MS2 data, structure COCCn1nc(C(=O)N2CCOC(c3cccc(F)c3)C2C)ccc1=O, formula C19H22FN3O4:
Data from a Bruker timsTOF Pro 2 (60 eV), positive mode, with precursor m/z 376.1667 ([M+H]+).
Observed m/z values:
big peaks (> 30 %) at m/z 70.029 [C3H4NO+] 80.014 109.045 [C7H6F+] 115.055 [C9H7+] 123.057 133.045 [C9H6F+] 135.058 146.053 [C10H7F+] 148.054 151.051 192.077 [C9H10N3O2+].
mid-size peaks (5–30 %) at m/z 150.059.
